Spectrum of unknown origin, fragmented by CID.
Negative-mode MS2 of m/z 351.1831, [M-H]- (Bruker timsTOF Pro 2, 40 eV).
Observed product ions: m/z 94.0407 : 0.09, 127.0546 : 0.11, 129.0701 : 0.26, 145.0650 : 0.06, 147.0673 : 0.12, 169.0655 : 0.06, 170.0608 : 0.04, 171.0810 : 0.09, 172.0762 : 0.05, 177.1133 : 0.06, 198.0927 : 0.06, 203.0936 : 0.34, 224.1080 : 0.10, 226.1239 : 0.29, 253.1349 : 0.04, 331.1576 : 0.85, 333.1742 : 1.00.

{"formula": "C20H24N4O2", "smiles": "O=C(NC1CCN(c2cccnn2)CC1)C1(O)CCc2ccccc2C1", "name": "2-hydroxy-N-[1-(pyridazin-3-yl)piperidin-4-yl]-1,2,3,4-tetrahydronaphthalene-2-carboxamide"}
